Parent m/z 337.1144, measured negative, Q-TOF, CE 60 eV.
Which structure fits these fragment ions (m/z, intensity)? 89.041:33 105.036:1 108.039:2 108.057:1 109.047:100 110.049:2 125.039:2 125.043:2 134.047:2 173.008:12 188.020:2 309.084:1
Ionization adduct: [M-H]-
Calc. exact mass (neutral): 338.1213
Composition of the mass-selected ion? C15H18FN4O2S-
Elemental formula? C15H19FN4O2S
Functional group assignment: sulfonamide; benzene ring; aryl fluoride
Resolved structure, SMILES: Cc1c(F)cccc1S(=O)(=O)NCc1nnc(C2CCC2)n1C
Name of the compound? N-[(5-cyclobutyl-4-methyl-4H-1,2,4-triazol-3-yl)methyl]-3-fluoro-2-methylbenzene-1-sulfonamide
